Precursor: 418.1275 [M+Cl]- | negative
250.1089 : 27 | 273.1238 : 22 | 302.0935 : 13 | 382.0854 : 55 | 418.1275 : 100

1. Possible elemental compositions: C21H28Cl2FN (-0.5 ppm), C18H24F2N3O2P (+1.8 ppm), C19H21N5O4 (-3.3 ppm), C18H29Cl2F2NO (-3.5 ppm); 44 CHNOPSFCl formulas within 5 ppm
2. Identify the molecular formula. C19H21N5O4
3. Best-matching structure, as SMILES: OCC1OC(n2cnc3c(NC4CCc5ccccc54)ncnc32)C(O)C1O
4. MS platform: Orbitrap ID-X
5. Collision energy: NCE 15/20/60 merged
